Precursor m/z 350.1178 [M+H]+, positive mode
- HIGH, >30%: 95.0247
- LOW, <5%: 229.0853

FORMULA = C16H19N3O4S
PRECURSOR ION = C16H20N3O4S+
SMILES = CC(C)n1nccc1C(=O)N1CCOc2ccc(S(C)(=O)=O)cc21
INSTRUMENT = Bruker timsTOF Pro 2
COLLISION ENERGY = 40 eV
CCS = 173.6
